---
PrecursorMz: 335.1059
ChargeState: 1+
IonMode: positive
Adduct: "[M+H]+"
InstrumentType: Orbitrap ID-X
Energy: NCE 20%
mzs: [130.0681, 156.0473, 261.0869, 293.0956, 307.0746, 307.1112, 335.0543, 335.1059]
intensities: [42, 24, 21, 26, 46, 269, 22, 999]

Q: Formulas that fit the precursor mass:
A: C16H18N2O4S (-0.3 ppm), C9H24ClN4O3PS (-2.7 ppm), C16H16ClFN4O (-3.1 ppm), C8H18Cl2F2N8 (-4.0 ppm); 45 CHNOPSFCl formulas within 5 ppm
Q: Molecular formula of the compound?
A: C16H18N2O4S
Q: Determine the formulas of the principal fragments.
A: 307.1112 C15H19N2O3S+; 307.0746 C14H15N2O4S+; 130.0681 C6H12NS+
Q: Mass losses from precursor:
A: CO (carbon monoxide) to 307.1112, C2H4 (ethylene) to 307.0746
Q: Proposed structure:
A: COC(=O)c1ccc(N2C(=O)CC(N3CCSCC3)C2=O)cc1
